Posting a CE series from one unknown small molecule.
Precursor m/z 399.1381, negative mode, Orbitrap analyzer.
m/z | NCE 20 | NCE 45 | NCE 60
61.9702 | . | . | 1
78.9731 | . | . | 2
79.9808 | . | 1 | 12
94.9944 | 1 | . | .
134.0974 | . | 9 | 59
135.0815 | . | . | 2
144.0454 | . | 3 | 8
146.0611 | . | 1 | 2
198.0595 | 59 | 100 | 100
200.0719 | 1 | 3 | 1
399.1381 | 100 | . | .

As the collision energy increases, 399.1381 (C21H23N2O4S-) gives way to 198.0595 (C9H12NO2S-) as the dominant ion.
Question: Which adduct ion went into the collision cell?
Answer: [M-H]-
Question: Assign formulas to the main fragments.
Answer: 198.0595 C9H12NO2S-; 134.0974 C9H12N-; 79.9808 H2NO2S-
Question: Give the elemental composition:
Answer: C21H24N2O4S
Question: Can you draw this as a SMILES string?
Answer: CC(C)c1cccc(S(=O)(=O)NC(=O)CCC2Cc3ccccc3NC2=O)c1
